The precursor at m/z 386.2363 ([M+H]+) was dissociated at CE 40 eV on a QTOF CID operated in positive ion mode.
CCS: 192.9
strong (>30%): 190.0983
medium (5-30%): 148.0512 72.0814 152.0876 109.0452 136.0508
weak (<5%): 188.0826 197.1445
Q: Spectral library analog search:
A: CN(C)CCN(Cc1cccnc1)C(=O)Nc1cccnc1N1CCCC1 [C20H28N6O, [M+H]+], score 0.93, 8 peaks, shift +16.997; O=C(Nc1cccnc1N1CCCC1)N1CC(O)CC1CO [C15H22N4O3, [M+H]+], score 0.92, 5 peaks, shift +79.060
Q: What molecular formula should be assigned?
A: C21H28FN5O
Q: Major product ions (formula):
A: 190.0983 C10H12N3O+, 152.0876 C9H11FN+, 148.0512 C7H6N3O+, 109.0452 C7H6F+, 72.0814 C4H10N+
Q: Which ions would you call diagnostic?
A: 109.0452 = fluorobenzyl
Q: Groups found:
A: tertiary amine, urea, benzene ring, pyridine, pyrrolidine, aryl fluoride
Q: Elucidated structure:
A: c1(N2CCCC2)ncccc1NC(=O)N(CCN(C)C)Cc1ccc(F)cc1
